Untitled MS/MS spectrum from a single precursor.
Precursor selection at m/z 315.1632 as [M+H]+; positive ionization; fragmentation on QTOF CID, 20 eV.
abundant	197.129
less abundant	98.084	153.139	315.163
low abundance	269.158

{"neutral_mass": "314.1554", "precursor_ion": "C14H21F2N4O2+", "fragments": "197.129 C10H17N2O2+, 153.139 C9H17N2+, 98.084 C5H10N2+", "formula": "C14H20F2N4O2", "rdbe": "6", "groups": "carboxylic acid, tertiary amine, piperazine, imidazole", "smiles": "O=C(O)C(C1CC1)N1CCN(Cc2nccn2C(F)F)CC1", "name": "2-cyclopropyl-2-(4-{[1-(difluoromethyl)-1H-imidazol-2-yl]methyl}piperazin-1-yl)acetic acid"}
